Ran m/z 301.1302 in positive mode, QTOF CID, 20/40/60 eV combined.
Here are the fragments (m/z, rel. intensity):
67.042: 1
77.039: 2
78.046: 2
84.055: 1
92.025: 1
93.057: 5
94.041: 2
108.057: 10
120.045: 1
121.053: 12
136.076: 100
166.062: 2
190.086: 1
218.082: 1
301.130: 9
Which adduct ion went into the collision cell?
[M+H]+
Provide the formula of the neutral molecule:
C15H16N4O3
Canonical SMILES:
N1(c2ccc(OC)cc2)CC(C(=O)Nc2cn[nH]c2)CC1=O
What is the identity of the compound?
1-(4-methoxyphenyl)-5-oxo-N-(1H-pyrazol-4-yl)pyrrolidine-3-carboxamide
